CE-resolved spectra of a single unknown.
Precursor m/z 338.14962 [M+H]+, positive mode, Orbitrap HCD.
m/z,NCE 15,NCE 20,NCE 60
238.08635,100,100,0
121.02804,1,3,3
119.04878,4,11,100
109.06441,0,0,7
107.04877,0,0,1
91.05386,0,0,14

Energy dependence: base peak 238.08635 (C15H12NO2+) at low CE -> 119.04878 (C8H7O+) at high CE.
- Main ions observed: 238.08635 C15H12NO2+; 119.04878 C8H7O+; 91.05386 C7H7+
- Formula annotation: C19H19N3O3
- Any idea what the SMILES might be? Cc1ccccc1C(=O)Nc1ccc(C(=O)NNC(=O)C2CC2)cc1
